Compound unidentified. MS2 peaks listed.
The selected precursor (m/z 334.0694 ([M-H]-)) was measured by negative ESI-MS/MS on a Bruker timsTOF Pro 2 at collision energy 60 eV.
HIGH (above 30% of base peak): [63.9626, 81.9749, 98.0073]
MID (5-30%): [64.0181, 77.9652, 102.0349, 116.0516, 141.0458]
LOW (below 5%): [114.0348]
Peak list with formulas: 116.0516 C8H6N-; 98.0073 C4H4NS-; 81.9749 C3NS-; 77.9652 NO2S-; 63.9626 O2S-. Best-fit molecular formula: C15H17N3O2S2. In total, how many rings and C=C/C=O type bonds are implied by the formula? 9. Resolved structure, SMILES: Cc1cnc(C(C)(C)NS(=O)(=O)Cc2cccc(C#N)c2)s1.
